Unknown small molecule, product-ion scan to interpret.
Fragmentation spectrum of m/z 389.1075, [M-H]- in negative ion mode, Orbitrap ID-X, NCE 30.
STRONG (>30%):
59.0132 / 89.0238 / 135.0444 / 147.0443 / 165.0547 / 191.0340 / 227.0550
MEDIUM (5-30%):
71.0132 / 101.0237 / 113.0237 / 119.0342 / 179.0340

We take [M-H]-, so the intact neutral weighs 389.1075 + 1.0073 = 390.1148 Da.
At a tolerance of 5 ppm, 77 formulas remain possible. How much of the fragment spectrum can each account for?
C17H23FO7S -0.2 ppm, 100%
C13H14N10O5 -0.2 ppm, 100%
C15H17F3N4O5 -0.8 ppm, 100%
C13H22N6O4S2 +1.0 ppm, 100%
C16H22O11 -3.7 ppm, 100%
Tie-break: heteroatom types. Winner C16H22O11 (-3.7 ppm, RDBE 6); runner-up C13H14N10O5 needs more element kinds.
Top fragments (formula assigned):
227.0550 C10H11O6-, loss of an anhydrohexose (C6H10O5)
191.0340 C10H7O4-, loss of C6H14O7
165.0547 C9H9O3-, loss of C7H12O8
147.0443 C9H7O2-, loss of C7H14O9
135.0444 C8H7O2-, loss of C8H14O9
101.0237 C4H5O3-, loss of C12H16O8
89.0238 C3H5O3-, loss of C13H16O8
71.0132 C3H3O2-, loss of C13H18O9
59.0132 C2H3O2-, loss of C14H18O9; acetate or sugar cross-ring ion
Biosynthetic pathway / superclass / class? Terpenoids > Monoterpenoids > Iridoids monoterpenoids
So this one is Monotropein, C16H22O11, with SMILES O=C(O)C1=COC(OC2OC(CO)C(O)C(O)C2O)C2C1C=CC2(O)CO.
Stereochemistry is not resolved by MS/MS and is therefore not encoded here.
